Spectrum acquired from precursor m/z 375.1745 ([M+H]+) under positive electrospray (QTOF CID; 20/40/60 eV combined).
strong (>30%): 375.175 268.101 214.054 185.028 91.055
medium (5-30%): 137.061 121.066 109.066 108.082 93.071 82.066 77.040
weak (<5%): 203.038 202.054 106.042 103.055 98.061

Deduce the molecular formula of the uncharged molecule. C20H26N2O3S
Please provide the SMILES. c1ccc(NC2CCN(S(=O)(=O)c3cc(C)ccc3OC)CC2)cc1C
